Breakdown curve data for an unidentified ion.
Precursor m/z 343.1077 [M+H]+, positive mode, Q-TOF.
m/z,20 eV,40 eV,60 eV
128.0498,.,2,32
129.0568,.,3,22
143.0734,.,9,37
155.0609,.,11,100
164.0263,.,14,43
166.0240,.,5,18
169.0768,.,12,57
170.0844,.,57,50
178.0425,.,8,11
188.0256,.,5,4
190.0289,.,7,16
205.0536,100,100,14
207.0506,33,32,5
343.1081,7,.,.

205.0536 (C11H10ClN2+) dominates at low energy and 155.0609 (C10H7N2+) at high energy.
1. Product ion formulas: 205.0536 C11H10ClN2+, 170.0844 C11H10N2+, 169.0768 C11H9N2+, 155.0609 C10H7N2+
2. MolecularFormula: C16H15ClN6O
3. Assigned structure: Cn1ccc(C(NC(=O)c2nccnc2N)c2ccc(Cl)cc2)n1
